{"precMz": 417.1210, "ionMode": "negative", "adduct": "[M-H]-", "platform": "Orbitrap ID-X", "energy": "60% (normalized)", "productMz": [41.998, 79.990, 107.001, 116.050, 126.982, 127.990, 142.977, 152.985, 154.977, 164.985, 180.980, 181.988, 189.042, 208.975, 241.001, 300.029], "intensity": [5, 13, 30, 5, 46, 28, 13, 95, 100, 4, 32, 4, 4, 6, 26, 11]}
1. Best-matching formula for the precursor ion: C21H22ClN2O5-
2. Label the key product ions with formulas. 180.980 C7H2ClN2O2-, 154.977 C6H2ClNO2-, 152.985 C6H2ClN2O-, 127.990 C5H3ClNO-, 126.982 C5H2ClNO-
3. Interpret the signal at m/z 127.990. C5H3ClNO-
4. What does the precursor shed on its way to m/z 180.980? C14H20O3
5. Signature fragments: 41.998 = cyanate
6. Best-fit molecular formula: C21H23ClN2O5
7. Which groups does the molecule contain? ester; amide; methoxy; benzene ring; pyridine; aryl chloride
8. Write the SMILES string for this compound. COC(=O)C(Cc1ccccc1)NC(=O)c1cnc(OC2CCOCC2)c(Cl)c1
